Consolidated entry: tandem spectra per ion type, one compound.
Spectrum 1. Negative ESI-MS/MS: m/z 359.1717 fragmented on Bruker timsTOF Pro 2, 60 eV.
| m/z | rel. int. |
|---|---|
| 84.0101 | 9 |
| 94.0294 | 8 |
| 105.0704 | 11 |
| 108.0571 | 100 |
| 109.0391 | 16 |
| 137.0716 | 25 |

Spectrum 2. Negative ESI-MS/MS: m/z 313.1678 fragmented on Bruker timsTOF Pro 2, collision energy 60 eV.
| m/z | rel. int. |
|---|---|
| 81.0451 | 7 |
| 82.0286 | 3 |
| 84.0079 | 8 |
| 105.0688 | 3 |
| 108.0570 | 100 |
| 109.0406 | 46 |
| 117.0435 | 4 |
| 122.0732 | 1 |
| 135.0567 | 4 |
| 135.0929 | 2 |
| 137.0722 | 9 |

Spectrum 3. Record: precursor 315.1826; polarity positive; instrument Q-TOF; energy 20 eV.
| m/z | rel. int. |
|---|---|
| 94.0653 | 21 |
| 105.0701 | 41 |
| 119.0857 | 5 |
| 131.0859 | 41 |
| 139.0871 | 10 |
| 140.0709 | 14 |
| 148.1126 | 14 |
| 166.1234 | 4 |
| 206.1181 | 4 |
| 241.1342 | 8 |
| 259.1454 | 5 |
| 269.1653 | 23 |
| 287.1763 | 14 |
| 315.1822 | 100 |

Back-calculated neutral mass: 314.1735 from 359.1717 as [M+HCOO]-; 314.1751 from 313.1678 as [M-H]-; 314.1753 from 315.1826 as [M+H]+.
1. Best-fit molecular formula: C17H22N4O2
2. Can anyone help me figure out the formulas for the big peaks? from the [M-H]- precursor, 135.0567 C7H7N2O-; 108.0570 C5H6N3-; 84.0079 C3H2NO2-; 82.0286 C4H4NO-
3. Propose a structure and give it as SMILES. Cc1ccccc1CC(CO)NC(=O)Cn1cc(C2CC2)nn1
